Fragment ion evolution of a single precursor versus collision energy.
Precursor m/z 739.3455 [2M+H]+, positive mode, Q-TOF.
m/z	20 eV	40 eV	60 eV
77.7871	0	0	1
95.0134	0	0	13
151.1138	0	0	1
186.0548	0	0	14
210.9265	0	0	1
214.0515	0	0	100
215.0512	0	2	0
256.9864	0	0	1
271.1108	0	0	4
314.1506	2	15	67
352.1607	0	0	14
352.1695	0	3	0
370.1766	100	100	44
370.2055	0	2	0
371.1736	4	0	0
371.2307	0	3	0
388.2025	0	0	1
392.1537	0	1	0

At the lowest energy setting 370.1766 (C20H24N3O4+) is the base peak; at the highest, 214.0515 (C12H8NO3+) is.
{"fragments": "370.1766 C20H24N3O4+; 314.1506 C17H20N3O3+; 214.0515 C12H8NO3+; 186.0548 C11H8NO2+; 95.0134 C5H3O2+", "formula": "C20H23N3O4", "smiles": "CCC(=O)N1CCCN(C(=O)c2cccc(NC(=O)c3ccco3)c2)CC1", "name": "N-[3-(4-propanoyl-1,4-diazepane-1-carbonyl)phenyl]furan-2-carboxamide"}
